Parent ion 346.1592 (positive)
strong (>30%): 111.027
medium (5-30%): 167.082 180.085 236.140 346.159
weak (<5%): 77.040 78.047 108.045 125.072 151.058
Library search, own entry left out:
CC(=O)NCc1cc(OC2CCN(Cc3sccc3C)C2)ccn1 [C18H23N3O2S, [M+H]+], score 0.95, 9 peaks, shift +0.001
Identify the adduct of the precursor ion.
[M+H]+
Empirical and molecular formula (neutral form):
C18H23N3O2S
In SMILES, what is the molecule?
C1C(Oc2ccnc(CNC(C)=O)c2)CCN1Cc1ccc(C)s1
MS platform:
Bruker timsTOF Pro 2
Energy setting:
stepped 20/40/60 eV
Collision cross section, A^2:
181.5
